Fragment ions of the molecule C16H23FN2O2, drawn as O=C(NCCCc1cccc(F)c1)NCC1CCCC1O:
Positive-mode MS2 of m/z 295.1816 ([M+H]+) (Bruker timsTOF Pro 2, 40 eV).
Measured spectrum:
77.0397 3
79.0550 19
81.0708 92 C6H9+
83.0302 2
98.0971 100 C6H12N+
109.0457 64 C7H6F+
115.0540 3 C9H7+
116.1076 14 C6H14NO+
135.0613 7 C9H8F+
137.0759 5 C9H10F+
154.1045 7 C9H13FN+
Ion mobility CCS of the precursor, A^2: 166.0
